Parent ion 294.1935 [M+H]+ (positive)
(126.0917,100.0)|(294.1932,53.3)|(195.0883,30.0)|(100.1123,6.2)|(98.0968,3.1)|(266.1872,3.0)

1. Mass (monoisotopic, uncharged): 293.1852
2. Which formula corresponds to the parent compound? C14H23N5O2
3. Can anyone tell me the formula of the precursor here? C14H24N5O2+
4. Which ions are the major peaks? 195.0883 C8H11N4O2+, 126.0917 C7H12NO+, 100.1123 C6H14N+, 98.0968 C6H12N+
5. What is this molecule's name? rac-1-[(3R,4R)-3-methoxy-4-(1H-1,2,3-triazol-4-yl)pyrrolidine-1-carbonyl]-2-methylpiperidine
6. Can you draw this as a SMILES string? COC1CN(C(=O)N2CCCCC2C)CC1c1c[nH]nn1
7. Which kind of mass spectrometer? Bruker timsTOF Pro 2
8. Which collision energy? 20 eV
9. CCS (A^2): 167.7
